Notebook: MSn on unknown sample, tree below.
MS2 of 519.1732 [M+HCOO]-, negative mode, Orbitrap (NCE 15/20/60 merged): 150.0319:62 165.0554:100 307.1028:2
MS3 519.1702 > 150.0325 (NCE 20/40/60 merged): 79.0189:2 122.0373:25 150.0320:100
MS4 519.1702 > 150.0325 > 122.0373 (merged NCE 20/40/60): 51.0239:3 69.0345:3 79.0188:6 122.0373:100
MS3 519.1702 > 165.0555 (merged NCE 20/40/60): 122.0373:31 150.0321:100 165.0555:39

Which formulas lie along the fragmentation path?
C22H31O14- -(C14H25O11)-> C8H6O3- -(CO)-> C7H6O2-
C22H31O14- -(C13H22O11)-> C9H9O3-
FORMULA: C21H30O12
SMILES: COc1cc(C(C)=O)ccc1OC1OC(COC2OC(C)C(O)C(O)C2O)C(O)C(O)C1O
